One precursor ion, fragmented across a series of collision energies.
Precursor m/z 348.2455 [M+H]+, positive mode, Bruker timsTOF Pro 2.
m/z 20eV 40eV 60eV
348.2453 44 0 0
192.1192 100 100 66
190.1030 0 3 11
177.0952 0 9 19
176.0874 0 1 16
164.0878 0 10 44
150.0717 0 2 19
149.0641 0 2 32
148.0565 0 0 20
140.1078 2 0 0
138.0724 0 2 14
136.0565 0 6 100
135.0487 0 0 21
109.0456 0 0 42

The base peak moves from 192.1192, C12H15FN+, at the lowest energy to 136.0565, C8H7FN+, at the highest.
Formula: C20H30FN3O
Smiles: CC(=O)NC1CCC(NC2CCCN(c3ccc(F)cc3C)C2)CC1
Name: N-(4-{[1-(4-fluoro-2-methylphenyl)piperidin-3-yl]amino}cyclohexyl)acetamide
